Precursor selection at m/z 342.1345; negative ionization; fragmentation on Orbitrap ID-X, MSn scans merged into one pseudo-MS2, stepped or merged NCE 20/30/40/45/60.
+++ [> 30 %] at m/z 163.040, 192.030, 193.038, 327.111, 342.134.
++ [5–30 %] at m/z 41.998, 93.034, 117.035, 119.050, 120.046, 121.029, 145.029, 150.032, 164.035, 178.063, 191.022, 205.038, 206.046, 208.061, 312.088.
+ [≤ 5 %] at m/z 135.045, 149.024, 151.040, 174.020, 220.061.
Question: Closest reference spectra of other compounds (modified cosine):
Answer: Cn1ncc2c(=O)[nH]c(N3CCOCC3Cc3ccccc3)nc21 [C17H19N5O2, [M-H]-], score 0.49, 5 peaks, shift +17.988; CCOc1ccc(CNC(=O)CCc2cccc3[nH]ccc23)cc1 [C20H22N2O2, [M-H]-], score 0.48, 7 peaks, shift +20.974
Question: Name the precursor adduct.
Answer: [M-H]-
Question: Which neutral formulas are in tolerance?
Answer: C19H21NO5 (-0.6 ppm), C9H19F2N7O5 (+0.6 ppm), C10H23FN5O5P (-0.9 ppm), C14H30ClNO2S2 (+3.3 ppm), C12H18FN7O4 (+3.9 ppm); 26 CHNOPSFCl formulas within 5 ppm
Question: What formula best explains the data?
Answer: C19H21NO5
Question: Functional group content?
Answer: amide, phenol, methoxy, benzene ring
Question: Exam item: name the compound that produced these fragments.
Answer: N-Trans-Sinapoyltyramine
Question: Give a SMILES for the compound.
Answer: COc1cc(C=CC(=O)NCCc2ccc(O)cc2)cc(OC)c1O
